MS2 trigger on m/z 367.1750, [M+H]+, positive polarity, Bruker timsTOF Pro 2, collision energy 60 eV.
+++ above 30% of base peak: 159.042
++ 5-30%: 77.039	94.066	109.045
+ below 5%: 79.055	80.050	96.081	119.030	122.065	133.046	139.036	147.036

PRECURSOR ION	C18H22F3N4O+
FRAGMENTS	159.042 C8H6F3+, 139.036 C8H5F2+, 109.045 C7H6F+
FORMULA	C18H21F3N4O
RDBE	9
SMILES	CCCC(NC(=O)C1CCc2[nH]nnc2C1)c1cccc(C(F)(F)F)c1
